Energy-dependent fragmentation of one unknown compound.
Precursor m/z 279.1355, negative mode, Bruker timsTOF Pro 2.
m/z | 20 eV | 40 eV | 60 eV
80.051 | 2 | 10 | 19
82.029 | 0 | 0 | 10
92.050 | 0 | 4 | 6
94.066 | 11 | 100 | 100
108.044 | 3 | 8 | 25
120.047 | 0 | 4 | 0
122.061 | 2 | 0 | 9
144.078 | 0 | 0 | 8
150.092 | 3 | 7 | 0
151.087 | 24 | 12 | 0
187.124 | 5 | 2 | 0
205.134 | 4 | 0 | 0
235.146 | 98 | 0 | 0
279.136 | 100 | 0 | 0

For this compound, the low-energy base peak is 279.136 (C14H19N2O4-) and the high-energy base peak is 94.066 (C6H8N-).
Question: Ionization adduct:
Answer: [M-H]-
Question: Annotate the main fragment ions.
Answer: 235.146 C13H19N2O2-, 151.087 C8H11N2O-, 108.044 C6H6NO-, 94.066 C6H8N-, 80.051 C5H6N-
Question: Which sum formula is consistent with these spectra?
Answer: C14H20N2O4
Question: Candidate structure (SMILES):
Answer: Cc1ccc(C(=O)N(CC(=O)O)C2CCOCC2)n1C
Question: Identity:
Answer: 2-[1-(1,5-dimethyl-1H-pyrrol-2-yl)-N-(oxan-4-yl)formamido]acetic acid
